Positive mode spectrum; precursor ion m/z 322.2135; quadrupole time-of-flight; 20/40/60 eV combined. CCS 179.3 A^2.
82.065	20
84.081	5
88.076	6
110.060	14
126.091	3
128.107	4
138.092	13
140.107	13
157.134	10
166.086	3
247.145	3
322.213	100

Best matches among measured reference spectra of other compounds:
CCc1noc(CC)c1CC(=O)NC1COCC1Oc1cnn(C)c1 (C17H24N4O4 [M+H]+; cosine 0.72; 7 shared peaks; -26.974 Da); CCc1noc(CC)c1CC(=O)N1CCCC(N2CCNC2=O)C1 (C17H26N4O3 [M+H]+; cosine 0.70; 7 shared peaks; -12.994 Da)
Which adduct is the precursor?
[M+H]+
Neutral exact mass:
321.2052
Provide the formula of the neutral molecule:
C17H27N3O3
Unsaturation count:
6
SMILES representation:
CCc1noc(CC)c1CC(=O)N1CCC2OCCN(C)C2C1
